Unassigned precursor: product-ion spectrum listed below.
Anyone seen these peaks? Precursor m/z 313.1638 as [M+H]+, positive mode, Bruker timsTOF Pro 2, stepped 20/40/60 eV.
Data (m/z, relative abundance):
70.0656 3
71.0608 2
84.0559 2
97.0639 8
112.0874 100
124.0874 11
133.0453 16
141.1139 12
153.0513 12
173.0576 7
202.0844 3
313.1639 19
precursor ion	C15H20F3N4+
formula	C15H19F3N4
rdbe	7
groups	secondary amine, benzene ring, trifluoromethyl
smiles	CCc1nnc(CNC(C)c2ccccc2C(F)(F)F)n1C
